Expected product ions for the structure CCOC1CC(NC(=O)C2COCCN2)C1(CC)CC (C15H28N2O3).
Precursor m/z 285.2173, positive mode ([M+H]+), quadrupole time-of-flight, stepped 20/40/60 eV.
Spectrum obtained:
{<peak mz="81.0705" i="4"/> C6H9+; <peak mz="85.0652" i="3"/> C5H9O+; <peak mz="86.0606" i="100"/> C4H8NO+; <peak mz="109.1015" i="30"/> C8H13+; <peak mz="126.1284" i="28"/> C8H16N+; <peak mz="155.1437" i="15"/> C10H19O+; <peak mz="172.1703" i="51"/> C10H22NO+; <peak mz="239.1752" i="3"/> C13H23N2O2+; <peak mz="285.2184" i="85"/> C15H29N2O3+}
